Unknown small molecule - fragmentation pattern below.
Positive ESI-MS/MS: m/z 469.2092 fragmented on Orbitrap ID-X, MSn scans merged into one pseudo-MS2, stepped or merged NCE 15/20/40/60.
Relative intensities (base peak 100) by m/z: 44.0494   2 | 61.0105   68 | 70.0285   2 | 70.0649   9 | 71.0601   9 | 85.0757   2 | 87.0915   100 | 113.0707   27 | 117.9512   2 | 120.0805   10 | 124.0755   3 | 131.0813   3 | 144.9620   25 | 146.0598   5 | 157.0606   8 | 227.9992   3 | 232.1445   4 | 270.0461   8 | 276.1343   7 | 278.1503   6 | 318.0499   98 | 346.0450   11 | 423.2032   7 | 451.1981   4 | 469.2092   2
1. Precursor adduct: [M+H]+
2. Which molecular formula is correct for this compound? C24H28N4O6
3. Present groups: carboxylic acid; urea; benzene ring; piperazine
4. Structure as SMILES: O=C(O)C(Cc1ccccc1)NC(=O)N1CCN(C(=O)NC(Cc2ccccc2)C(=O)O)CC1
